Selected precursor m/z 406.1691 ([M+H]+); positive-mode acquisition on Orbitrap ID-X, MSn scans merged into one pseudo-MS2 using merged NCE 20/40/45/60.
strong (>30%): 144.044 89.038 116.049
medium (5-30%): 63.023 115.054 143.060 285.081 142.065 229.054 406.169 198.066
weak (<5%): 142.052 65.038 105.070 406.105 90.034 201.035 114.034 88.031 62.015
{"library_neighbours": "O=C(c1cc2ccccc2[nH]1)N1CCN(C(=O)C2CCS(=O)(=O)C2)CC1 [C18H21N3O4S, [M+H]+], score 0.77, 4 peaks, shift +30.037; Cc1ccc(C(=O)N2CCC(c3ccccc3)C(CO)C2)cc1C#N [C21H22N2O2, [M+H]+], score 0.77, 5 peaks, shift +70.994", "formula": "C22H23N5OS", "smiles": "C(Cc1ccccc1)NC(=O)CSc1nnc(-c2c[nH]c3ccccc23)n1CC"}
